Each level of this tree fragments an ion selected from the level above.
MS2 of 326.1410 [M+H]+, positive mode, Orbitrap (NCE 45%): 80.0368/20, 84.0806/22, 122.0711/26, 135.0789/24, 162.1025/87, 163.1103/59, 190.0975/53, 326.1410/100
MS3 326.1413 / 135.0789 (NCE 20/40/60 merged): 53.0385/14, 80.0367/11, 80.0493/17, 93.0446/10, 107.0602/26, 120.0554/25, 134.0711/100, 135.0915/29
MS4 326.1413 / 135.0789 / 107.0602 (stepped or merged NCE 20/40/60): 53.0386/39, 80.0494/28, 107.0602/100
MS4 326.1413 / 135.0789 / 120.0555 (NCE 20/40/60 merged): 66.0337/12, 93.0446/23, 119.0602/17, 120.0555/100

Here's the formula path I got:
C17H17FN5O+, minus C10H8FN2O gives C7H9N3+, minus CH2N gives C6H7N2+
C17H17FN5O+, minus C10H8FN2O gives C7H9N3+, minus CH3 gives C6H6N3+
formula	C17H16FN5O
smiles	Fc1ccccc1-c1noc(-c2cncnc2N2CCCCC2)n1
